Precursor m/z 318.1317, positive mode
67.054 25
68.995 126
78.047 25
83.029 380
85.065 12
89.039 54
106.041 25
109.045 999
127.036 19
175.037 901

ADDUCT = [M+H]+
NEUTRAL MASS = 317.1239
FORMULA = C15H18F3NO3
FRAGMENTS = 175.037 C8H6F3O+; 89.039 C7H5+; 68.995 CF3+
RDBE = 6
SMILES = CN(Cc1cccc(OC(F)(F)F)c1)C(=O)C1CCCOC1
NAME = N-methyl-N-{[3-(trifluoromethoxy)phenyl]methyl}oxane-3-carboxamide
INSTRUMENT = Bruker timsTOF Pro 2
COLLISION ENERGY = 60 eV
CCS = 165.4
